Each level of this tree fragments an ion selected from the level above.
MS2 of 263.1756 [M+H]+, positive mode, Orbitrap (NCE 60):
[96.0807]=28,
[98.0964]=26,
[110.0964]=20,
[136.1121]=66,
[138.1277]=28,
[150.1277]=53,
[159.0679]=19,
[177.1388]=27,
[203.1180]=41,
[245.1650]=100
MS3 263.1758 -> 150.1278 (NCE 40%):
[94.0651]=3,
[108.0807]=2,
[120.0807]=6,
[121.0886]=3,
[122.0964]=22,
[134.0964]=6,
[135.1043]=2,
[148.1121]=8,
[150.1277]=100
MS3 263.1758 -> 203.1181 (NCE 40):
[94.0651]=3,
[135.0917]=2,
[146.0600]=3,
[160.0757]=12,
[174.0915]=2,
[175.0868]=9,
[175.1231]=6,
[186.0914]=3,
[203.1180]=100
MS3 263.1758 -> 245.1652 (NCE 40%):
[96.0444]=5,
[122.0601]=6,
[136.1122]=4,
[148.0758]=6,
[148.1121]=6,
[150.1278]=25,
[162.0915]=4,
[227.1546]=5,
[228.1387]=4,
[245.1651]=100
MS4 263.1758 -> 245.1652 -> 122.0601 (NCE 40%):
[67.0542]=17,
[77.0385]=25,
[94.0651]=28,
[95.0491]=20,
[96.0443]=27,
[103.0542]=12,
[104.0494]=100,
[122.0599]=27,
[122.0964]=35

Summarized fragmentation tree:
C15H23N2O2+ -(C5H7NO2)-> C10H16N+
C15H23N2O2+ -(C3H8O)-> C12H15N2O+
C15H23N2O2+ -(H2O)-> C15H21N2O+ -(C8H13N)-> C7H8NO+
1. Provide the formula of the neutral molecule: C15H22N2O2
2. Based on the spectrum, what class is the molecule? Matrine alkaloids
3. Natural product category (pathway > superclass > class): Alkaloids > Lysine alkaloids > Quinolizidine alkaloids
4. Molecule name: Oxysophocarpine
5. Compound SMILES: O=C1C=CCC2C3CCC[N+]4([O-])CCCC(CN12)C34
6. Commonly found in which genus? Sophora
